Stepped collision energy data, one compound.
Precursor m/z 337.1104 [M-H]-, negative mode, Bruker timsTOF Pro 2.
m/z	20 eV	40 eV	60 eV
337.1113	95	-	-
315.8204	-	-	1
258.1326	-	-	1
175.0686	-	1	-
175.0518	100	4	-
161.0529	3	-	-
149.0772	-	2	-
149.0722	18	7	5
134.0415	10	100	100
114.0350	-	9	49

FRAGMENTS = 175.0518 C9H7N2O2-, 149.0722 C8H9N2O-, 114.0350 C8H4N-
FORMULA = C18H15FN4O2
SMILES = c1(C(N)=O)ccc(C)c(NC(=O)c2cc(F)ccc2-n2cccn2)c1
